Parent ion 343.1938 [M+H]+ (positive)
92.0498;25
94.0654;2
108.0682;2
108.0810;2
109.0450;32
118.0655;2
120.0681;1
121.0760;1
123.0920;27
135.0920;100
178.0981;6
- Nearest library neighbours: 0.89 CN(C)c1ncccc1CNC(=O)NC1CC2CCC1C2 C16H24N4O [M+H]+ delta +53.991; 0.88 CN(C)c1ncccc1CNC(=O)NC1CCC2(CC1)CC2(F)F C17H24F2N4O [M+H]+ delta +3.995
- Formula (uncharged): C19H23FN4O
- Identify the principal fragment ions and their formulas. 178.0981 C9H12N3O+, 135.0920 C8H11N2+, 123.0920 C7H11N2+, 109.0450 C7H6F+, 92.0498 C6H6N+
- Key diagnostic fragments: 109.0450 = fluorobenzyl
- Give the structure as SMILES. CN(C)c1ncccc1CNC(=O)N(Cc1ccccc1F)C1CC1
- So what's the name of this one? 1-cyclopropyl-3-{[2-(dimethylamino)pyridin-3-yl]methyl}-1-[(2-fluorophenyl)methyl]urea
- MS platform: Bruker timsTOF Pro 2
- Collision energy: 40 eV
- Collision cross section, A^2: 179.3
